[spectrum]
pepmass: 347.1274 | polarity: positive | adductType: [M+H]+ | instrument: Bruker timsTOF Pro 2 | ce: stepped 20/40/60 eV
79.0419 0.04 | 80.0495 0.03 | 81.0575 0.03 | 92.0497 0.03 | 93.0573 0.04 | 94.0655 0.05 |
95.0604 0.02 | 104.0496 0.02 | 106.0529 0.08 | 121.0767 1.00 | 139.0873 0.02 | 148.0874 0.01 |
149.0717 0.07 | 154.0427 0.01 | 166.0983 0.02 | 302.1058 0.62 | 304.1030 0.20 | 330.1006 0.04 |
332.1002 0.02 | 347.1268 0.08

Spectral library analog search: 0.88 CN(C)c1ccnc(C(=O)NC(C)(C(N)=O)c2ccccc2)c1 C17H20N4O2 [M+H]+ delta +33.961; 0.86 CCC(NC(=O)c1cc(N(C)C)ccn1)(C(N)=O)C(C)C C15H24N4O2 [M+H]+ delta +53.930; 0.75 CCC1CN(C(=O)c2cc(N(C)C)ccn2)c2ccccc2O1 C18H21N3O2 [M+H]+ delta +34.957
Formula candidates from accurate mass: C17H19ClN4O2 (+1.4 ppm), C13H20FN4O4P (-1.4 ppm), C11H24Cl2N4O4 (+7.7 ppm); 88 CHNOPSFCl formulas within 10 ppm
Predicted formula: C17H19ClN4O2
Interpreted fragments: 330.1006 C17H17ClN3O2+, 302.1058 C16H17ClN3O+, 149.0717 C8H9N2O+, 121.0767 C7H9N2+, 106.0529 C6H6N2+
Number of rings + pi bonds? 10
SMILES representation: CN(C)c1ccnc(C(=O)NC(C)(C(N)=O)c2cccc(Cl)c2)c1
